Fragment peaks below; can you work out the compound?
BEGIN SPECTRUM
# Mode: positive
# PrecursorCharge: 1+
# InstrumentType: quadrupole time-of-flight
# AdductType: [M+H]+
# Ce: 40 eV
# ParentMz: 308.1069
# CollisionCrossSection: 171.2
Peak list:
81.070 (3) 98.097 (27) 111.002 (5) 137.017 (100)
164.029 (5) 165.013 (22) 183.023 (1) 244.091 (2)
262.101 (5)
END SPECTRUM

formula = C14H17N3O3S
smiles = c1c(CC(=O)NC2(C(=O)O)CCCCC2)nc2sccn12
